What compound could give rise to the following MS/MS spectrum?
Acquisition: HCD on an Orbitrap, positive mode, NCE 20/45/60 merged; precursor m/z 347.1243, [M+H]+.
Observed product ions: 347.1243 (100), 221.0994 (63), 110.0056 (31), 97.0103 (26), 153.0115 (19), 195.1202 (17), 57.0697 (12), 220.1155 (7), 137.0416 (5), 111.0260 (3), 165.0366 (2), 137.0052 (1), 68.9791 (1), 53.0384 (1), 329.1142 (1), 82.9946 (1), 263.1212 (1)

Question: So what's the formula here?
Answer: C18H22N2OS2
Question: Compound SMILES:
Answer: CC(C)(C)C1CCc2c(C(=O)NN=Cc3cccs3)csc2C1
